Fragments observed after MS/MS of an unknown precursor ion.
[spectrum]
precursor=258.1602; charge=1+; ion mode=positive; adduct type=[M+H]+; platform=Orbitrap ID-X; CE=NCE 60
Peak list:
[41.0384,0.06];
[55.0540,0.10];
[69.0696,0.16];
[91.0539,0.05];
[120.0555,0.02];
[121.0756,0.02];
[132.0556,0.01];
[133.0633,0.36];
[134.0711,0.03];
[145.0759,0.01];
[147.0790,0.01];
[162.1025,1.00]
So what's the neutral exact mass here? 257.1528
The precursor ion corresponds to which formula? C15H20N3O+
Annotated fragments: 162.1025 C9H12N3+, 133.0633 C7H7N3+, 69.0696 C5H9+
Formula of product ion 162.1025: C9H12N3+
Mass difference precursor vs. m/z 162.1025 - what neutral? C6H8O
Molecular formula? C15H19N3O
Equivalents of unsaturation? 8
Can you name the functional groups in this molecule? amide; aniline nitrogen; pyridine; pyrrolidine
What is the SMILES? CC(C(=O)N1c2ccncc2N2CCC1C2)C1CC1
